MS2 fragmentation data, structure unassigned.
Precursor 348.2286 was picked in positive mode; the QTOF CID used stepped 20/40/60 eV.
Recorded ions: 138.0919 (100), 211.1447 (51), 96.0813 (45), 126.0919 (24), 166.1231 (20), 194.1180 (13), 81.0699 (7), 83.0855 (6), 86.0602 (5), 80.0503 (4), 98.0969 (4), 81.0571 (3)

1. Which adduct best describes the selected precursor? [M+H]+
2. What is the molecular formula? C19H29N3O3
3. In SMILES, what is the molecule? Cc1noc(C)c1C(C)(C)NC(=O)C1CCC(NC(=O)C2CC2)CC1
4. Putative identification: 4-cyclopropaneamido-N-[2-(3,5-dimethyl-1,2-oxazol-4-yl)propan-2-yl]cyclohexane-1-carboxamide
